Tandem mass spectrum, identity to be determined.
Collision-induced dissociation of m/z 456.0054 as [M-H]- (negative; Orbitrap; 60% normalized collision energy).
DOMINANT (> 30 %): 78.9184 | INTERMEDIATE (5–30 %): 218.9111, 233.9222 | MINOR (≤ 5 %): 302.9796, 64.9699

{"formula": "C17H20BrN3O3S2", "smiles": "CC(NC(=O)N1CCN(S(=O)(=O)c2cccc(Br)c2)CC1)c1cccs1"}
